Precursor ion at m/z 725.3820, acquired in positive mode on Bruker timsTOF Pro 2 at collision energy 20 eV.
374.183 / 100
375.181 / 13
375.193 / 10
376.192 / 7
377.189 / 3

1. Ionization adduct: [2M+Na]+
2. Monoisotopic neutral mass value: 351.1947
3. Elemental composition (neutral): C21H25N3O2
4. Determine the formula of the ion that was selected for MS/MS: C42H50N6NaO4+
5. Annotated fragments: 374.183 C21H25N3NaO2+
